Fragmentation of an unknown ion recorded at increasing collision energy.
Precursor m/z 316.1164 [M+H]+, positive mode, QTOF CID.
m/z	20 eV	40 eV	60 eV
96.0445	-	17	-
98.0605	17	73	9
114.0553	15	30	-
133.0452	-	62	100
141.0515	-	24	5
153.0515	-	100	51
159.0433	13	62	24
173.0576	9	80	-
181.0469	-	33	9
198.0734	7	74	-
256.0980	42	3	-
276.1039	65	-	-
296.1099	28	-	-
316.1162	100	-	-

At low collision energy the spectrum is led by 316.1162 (C15H17F3NO3+); at high energy, 133.0452 (C9H6F+) takes over.
Fragments: 296.1099 C15H16F2NO3+, 276.1039 C15H15FNO3+, 256.0980 C15H14NO3+, 173.0576 C9H8F3+, 153.0515 C9H7F2+, 141.0515 C8H7F2+, 133.0452 C9H6F+, 114.0553 C5H8NO2+
Formula: C15H16F3NO3
Name: (1s,3s)-3-{3-[3-(trifluoromethyl)phenyl]propanamido}cyclobutane-1-carboxylic acid
Smiles: O=C(CCc1cccc(C(F)(F)F)c1)NC1CC(C(=O)O)C1
